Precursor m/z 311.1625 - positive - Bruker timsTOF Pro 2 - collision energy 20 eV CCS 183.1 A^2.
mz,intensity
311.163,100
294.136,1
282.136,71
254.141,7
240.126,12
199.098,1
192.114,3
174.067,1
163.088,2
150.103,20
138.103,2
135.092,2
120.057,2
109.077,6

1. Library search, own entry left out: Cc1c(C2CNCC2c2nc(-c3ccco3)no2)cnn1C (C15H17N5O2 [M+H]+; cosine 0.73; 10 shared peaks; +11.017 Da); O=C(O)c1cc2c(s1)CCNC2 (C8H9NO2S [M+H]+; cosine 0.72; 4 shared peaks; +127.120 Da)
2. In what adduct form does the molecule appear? [M+H]+
3. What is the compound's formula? C16H18N6O
4. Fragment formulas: 282.136 C15H16N5O+, 254.141 C14H16N5+, 240.126 C13H14N5+, 150.103 C8H12N3+, 109.077 C6H9N2+
5. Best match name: rac-4-{5-[(3R,4S)-4-(1,5-dimethyl-1H-pyrazol-4-yl)pyrrolidin-3-yl]-1,2,4-oxadiazol-3-yl}pyridine
6. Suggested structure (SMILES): Cc1c(C2CNCC2c2nc(-c3ccncc3)no2)cnn1C
